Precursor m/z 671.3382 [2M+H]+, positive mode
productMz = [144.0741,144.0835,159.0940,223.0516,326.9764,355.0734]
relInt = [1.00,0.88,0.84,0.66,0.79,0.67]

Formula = C17H25N3O2S
Fragments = 159.0940 C7H15N2S+
Smiles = CN(C1CCCCC1)S(=O)(=O)NCCc1c[nH]c2ccccc12
Name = [cyclohexyl(methyl)sulfamoyl][2-(1H-indol-3-yl)ethyl]amine
Instrument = Bruker timsTOF Pro 2
Collision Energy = 60 eV
Ccs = 239.3
